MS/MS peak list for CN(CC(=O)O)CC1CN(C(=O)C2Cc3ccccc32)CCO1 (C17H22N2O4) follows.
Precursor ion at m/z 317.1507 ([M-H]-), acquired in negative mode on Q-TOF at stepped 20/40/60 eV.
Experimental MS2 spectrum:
Mass: 86.0242,88.0408,130.0417,131.0506,172.0758,174.0915,187.1092,190.0880,273.1607,317.1518
I(rel): 2,11,5,30,3,7,72,19,21,100
annotation: C3H4NO2-,C3H6NO2-,C9H6O-,C9H7O-,C11H10NO-,C11H12NO-,C8H15N2O3-,C11H12NO2-,C16H21N2O2-,C17H21N2O4-
CCS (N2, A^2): 179.3
